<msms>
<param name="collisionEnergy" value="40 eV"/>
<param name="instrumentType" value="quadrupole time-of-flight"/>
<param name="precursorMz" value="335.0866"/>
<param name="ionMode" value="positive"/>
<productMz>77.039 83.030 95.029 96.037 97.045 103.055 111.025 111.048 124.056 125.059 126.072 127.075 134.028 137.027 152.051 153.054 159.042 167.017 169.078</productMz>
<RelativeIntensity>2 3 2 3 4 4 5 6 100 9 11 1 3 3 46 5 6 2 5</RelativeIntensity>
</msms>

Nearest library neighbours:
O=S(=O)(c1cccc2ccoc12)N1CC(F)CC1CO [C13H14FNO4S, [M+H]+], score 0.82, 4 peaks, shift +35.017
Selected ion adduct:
[M+H]+
Deduce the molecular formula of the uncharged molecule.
C16H15FN2O3S
What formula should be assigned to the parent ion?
C16H16FN2O3S+
Deduced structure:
CN(C(=O)NC1CS(=O)(=O)c2ccccc21)c1ccc(F)cc1
